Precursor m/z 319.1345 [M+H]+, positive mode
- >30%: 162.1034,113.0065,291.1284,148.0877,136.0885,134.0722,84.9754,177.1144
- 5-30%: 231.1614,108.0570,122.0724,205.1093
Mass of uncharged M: 318.1263
Candidate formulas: C14H18N6OS (+3.0 ppm), C16H24F2S2 (-4.8 ppm), C12H24ClFO6 (+8.4 ppm); 53 CHNOPSFCl formulas within 10 ppm
Proposed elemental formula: C14H18N6OS
Compound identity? 1-(4-ethyl-1,2,3-thiadiazole-5-carbonyl)-4-(pyridazin-3-yl)-1,4-diazepane
Enter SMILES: CCc1nnsc1C(=O)N1CCCN(c2cccnn2)CC1
Instrument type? Bruker timsTOF Pro 2
Energy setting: 20/40/60 eV combined
CCS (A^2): 239.3
